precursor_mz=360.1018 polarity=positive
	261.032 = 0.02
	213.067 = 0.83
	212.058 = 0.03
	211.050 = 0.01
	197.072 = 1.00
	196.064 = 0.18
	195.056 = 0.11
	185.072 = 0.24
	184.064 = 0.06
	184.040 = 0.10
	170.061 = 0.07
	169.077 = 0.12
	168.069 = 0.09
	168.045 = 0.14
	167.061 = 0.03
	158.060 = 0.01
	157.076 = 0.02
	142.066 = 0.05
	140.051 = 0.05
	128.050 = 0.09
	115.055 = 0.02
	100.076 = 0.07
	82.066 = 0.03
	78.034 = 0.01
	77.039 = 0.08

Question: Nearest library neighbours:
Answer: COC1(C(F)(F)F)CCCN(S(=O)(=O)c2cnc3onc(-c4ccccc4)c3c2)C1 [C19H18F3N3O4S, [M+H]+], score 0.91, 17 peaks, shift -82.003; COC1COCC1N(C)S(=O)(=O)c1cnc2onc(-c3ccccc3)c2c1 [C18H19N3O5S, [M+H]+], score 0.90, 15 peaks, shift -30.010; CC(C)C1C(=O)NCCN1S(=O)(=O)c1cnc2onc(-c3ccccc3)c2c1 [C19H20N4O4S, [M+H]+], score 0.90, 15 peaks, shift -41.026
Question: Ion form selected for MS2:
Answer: [M+H]+
Question: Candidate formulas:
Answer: C10H17N9O2S2 (-0.4 ppm), C17H17N3O4S (+1.5 ppm), C8H17F4N3O8 (-1.8 ppm), C18H18FN3S2 (+5.3 ppm), C13H18F4NO4P (+9.9 ppm); 103 CHNOPSFCl formulas within 10 ppm
Question: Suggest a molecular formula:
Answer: C17H17N3O4S
Question: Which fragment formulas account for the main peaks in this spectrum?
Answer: 197.072 C12H9N2O+, 195.056 C12H7N2O+, 169.077 C11H9N2+
Question: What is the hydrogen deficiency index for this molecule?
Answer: 11
Question: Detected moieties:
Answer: alcohol, sulfonamide, benzene ring, pyridine, piperidine
Question: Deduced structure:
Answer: O=S(=O)(c1cnc2onc(-c3ccccc3)c2c1)N1CCC(O)CC1
Question: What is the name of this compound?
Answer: 1-({3-phenyl-[1,2]oxazolo[5,4-b]pyridin-5-yl}sulfonyl)piperidin-4-ol
Question: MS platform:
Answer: Bruker timsTOF Pro 2
Question: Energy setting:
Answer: 40 eV
Question: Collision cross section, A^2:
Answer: 186.6
